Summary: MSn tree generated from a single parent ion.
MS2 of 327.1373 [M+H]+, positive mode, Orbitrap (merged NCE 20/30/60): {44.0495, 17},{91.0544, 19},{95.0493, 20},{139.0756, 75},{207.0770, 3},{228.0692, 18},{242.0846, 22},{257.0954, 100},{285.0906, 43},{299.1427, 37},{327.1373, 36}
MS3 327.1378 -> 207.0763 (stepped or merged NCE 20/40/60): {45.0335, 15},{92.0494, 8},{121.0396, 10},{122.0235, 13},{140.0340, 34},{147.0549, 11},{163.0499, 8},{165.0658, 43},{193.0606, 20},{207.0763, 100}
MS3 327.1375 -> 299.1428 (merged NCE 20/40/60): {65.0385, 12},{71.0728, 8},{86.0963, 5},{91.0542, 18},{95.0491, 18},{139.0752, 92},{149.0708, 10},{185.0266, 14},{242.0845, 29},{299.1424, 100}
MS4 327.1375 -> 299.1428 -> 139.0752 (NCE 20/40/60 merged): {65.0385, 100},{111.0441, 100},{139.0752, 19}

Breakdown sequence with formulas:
C15H23N2O4S+ -(CO)-> C14H23N2O3S+
FORMULA: C15H22N2O4S
SMILES: CCOc1cccc(S(=O)(=O)N2CCN(C(C)C)C(=O)C2)c1
